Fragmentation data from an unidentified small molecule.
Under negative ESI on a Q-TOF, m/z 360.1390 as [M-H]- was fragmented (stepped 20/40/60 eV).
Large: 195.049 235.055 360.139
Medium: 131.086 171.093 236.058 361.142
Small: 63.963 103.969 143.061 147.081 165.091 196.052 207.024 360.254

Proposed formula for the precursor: C18H22N3O3S-. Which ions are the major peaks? 195.049 C10H11O2S-, 131.086 C10H11-. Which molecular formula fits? C18H23N3O3S. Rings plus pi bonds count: 9. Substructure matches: aniline nitrogen; sulfonamide; benzene ring. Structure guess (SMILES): O=S(=O)(Nc1nnc(CC2CCCC2)o1)c1ccc2c(c1)CCCC2.
